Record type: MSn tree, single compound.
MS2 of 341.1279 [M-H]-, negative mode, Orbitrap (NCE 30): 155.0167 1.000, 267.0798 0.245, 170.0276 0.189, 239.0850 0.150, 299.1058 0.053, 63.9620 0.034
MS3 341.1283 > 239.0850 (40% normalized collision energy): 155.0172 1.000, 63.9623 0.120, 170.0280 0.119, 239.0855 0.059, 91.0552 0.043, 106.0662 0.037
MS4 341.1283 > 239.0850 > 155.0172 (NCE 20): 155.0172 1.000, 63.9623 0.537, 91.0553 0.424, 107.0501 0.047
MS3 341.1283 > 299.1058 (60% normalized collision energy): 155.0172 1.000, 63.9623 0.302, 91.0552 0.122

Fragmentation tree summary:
C14H21N4O4S- -(CH2N2)-> C13H19N2O4S-
formula	C14H22N4O4S
smiles	NC(N)=NCCCC(NS(=O)(=O)c1ccc(C)cc1)C(=O)OC
name	Tame
